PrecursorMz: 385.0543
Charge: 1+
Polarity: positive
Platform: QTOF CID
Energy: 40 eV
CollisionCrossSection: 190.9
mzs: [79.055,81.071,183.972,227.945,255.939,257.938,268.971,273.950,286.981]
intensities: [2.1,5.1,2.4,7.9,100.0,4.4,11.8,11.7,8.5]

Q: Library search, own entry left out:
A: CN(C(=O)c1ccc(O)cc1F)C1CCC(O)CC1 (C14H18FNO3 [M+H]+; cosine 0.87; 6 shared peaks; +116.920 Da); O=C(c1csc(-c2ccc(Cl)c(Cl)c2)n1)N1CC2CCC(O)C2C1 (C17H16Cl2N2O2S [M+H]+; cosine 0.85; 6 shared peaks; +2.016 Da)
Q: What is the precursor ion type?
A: [M+H]+
Q: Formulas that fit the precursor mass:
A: C17H18Cl2N2O2S (+1.1 ppm), C15H20Cl2FO4P (+2.6 ppm), C13H17ClO11 (+2.8 ppm), C9H14F5N4O3PS (+6.7 ppm), C9H19ClF2N4O4S2 (-8.9 ppm); 218 CHNOPSFCl formulas within 10 ppm
Q: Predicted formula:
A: C17H18Cl2N2O2S
Q: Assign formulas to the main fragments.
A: 286.981 C11H9Cl2N2OS+, 268.971 C11H7Cl2N2S+, 255.939 C10H4Cl2NOS+, 227.945 C9H4Cl2NS+, 81.071 C6H9+
Q: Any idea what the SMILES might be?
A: CN(CC1(O)CCCC1)C(=O)c1csc(-c2ccc(Cl)c(Cl)c2)n1
